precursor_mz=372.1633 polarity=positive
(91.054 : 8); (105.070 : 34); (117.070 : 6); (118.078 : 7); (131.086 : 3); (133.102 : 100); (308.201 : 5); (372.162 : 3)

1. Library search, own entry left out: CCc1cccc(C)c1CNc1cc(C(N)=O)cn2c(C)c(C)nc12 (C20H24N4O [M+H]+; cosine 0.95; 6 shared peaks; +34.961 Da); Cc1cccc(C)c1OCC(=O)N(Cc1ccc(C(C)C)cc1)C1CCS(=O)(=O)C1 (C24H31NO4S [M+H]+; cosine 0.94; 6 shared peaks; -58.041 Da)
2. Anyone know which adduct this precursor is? [M+H]+
3. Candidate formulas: C21H25NO3S (+1.4 ppm), C13H30ClN5OS2 (-5.4 ppm), C10H22F5N5O4 (-8.5 ppm); 71 CHNOPSFCl formulas within 10 ppm
4. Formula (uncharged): C21H25NO3S
5. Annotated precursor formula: C21H26NO3S+
6. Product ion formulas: 133.102 C10H13+, 105.070 C8H9+, 91.054 C7H7+
7. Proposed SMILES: CC(C)c1ccc(CS(=O)(=O)CC(=O)N2CCc3ccccc3C2)cc1
8. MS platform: Bruker timsTOF Pro 2
9. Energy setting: stepped 20/40/60 eV
10. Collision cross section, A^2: 183.7
